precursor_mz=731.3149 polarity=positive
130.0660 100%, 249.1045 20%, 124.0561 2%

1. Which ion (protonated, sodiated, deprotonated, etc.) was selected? [2M+H]+
2. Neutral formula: C21H20FN3O2
3. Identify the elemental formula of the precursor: C42H41F2N6O4+
4. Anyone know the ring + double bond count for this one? 13
5. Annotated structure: CN(Cc1cc2ccccc2[nH]1)C(=O)C1CC(=O)N(c2ccc(F)cc2)C1
6. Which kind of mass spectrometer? Bruker timsTOF Pro 2
7. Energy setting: 60 eV
8. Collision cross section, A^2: 256.6
